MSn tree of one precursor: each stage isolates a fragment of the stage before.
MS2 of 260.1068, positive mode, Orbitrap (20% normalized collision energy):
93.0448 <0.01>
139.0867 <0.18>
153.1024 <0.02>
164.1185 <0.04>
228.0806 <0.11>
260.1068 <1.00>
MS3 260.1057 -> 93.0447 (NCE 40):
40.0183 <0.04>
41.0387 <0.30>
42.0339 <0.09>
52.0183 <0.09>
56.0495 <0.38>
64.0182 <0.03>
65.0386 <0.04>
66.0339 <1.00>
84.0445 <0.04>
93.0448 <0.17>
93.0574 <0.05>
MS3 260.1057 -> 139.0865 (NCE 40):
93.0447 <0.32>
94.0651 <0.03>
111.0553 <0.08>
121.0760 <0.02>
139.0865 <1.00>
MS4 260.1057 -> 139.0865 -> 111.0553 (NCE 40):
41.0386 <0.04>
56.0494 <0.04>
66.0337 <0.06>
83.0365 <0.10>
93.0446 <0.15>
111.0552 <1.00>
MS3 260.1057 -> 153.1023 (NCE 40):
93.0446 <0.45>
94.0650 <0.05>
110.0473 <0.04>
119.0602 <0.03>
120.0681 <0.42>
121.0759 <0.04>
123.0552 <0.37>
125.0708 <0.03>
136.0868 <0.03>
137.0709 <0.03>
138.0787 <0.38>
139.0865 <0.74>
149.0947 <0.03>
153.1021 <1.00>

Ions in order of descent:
C10H18N3O3S+ -(C5H13NO3S)-> C5H5N2+
C10H18N3O3S+ -(C3H7NO2S)-> C7H11N2O+ -(C2H4)-> C5H7N2O+
C10H18N3O3S+ -(C2H5NO2S)-> C8H13N2O+
1. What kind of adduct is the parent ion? [M+H]+
2. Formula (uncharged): C10H17N3O3S
3. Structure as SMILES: CCNS(=O)(=O)c1cc(NCCOC)ccn1
4. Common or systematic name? N-ethyl-4-[(2-methoxyethyl)amino]pyridine-2-sulfonamide
